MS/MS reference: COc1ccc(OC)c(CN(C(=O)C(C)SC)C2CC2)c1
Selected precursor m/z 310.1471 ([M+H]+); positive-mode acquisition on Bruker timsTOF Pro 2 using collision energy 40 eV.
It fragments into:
strong (>30%): 121.066 [C8H9O+] 151.076 [C9H11O2+]
medium (5-30%): 77.038 [C6H5+] 78.046 [C6H6+] 91.055 [C7H7+] 123.081 [C8H11O+]
weak (<5%): 93.069 [C7H9+] 106.042 [C7H6O+] 108.056 [C7H8O+]
CCS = 272.2
